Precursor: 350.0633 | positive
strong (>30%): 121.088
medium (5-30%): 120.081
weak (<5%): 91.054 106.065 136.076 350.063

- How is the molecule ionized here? [M+H]+
- Which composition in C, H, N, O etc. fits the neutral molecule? C15H15N3O3S2
- Precursor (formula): C15H16N3O3S2+
- Assign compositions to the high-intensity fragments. 121.088 C8H11N+, 120.081 C8H10N+
- Deduced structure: c1(S(=O)(=O)N(C)c2cccc(C)c2)ccsc1-c1nc(C)no1
- MS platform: Orbitrap ID-X
- Energy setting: NCE 20/30/60 merged
